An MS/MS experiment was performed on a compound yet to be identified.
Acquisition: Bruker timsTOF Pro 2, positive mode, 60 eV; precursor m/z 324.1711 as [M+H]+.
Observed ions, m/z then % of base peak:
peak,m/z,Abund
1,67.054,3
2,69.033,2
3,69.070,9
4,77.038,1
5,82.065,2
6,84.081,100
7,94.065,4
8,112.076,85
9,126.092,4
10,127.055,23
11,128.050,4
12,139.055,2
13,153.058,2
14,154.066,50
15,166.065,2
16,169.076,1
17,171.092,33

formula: C19H21N3O2
smiles: CC(=O)N1CCCC(C(=O)Nc2ncccc2-c2ccccc2)C1
